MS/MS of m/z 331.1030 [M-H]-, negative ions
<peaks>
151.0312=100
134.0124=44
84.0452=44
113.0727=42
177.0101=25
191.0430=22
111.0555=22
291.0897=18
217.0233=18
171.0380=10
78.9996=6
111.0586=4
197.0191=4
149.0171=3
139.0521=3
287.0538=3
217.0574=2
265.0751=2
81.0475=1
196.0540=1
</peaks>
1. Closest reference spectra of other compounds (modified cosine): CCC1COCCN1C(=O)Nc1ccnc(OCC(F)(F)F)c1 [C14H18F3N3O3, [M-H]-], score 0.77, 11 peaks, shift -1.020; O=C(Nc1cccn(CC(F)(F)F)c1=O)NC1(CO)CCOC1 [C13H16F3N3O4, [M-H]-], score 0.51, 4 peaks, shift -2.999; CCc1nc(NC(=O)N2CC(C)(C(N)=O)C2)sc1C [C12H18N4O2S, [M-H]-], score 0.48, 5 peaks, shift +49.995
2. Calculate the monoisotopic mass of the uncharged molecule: 332.1096
3. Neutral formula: C13H15F3N4O3
4. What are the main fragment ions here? 151.0312 C7H4FN2O-; 134.0124 C6H2N2O2-; 84.0452 C4H6NO-
5. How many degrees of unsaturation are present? 7
6. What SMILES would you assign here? CC1C(=O)NCCN1C(=O)Nc1ccnc(OCC(F)(F)F)c1
7. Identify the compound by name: 2-methyl-3-oxo-N-[2-(2,2,2-trifluoroethoxy)pyridin-4-yl]piperazine-1-carboxamide
8. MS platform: Bruker timsTOF Pro 2
9. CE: 40 eV
10. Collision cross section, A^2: 177.1
